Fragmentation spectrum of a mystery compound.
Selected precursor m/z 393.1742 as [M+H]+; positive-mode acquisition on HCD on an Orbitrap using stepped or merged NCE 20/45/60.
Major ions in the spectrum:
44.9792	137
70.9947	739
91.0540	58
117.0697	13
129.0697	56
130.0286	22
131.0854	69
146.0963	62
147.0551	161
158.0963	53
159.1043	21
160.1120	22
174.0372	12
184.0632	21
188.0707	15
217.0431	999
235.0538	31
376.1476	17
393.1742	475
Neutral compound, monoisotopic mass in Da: 392.1671. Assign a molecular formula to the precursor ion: C22H25N4OS+. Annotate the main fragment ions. 217.0431 C11H9N2OS+, 158.0963 C11H12N+, 146.0963 C10H12N+, 131.0854 C10H11+, 129.0697 C10H9+, 91.0540 C7H7+. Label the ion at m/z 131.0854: C10H11+. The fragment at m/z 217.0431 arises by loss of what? C11H16N2. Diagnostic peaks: 91.0540 = benzyl/tropylium. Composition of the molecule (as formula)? C22H24N4OS. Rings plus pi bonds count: 13. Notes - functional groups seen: amide; primary amine; tertiary amine; benzene ring; pyrrolidine; thiazole. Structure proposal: NCC1CN(Cc2csc(-c3ccc(C(N)=O)cc3)n2)CC1c1ccccc1.
